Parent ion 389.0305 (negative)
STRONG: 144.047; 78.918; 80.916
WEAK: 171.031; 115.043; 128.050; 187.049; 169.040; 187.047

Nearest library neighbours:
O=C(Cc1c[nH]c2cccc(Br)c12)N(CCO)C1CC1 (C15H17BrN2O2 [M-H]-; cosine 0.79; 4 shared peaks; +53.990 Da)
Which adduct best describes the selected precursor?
[M-H]-
Elemental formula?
C18H16BrFN2O2
Which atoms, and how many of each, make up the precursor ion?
C18H15BrFN2O2-
Groups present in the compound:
amide, methoxy, benzene ring, indole, aryl fluoride, aryl bromide
Please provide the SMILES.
COc1cccc2[nH]cc(CC(=O)NCc3cc(Br)ccc3F)c12
Instrument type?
Bruker timsTOF Pro 2
Collision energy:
60 eV
Collision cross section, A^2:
179.5
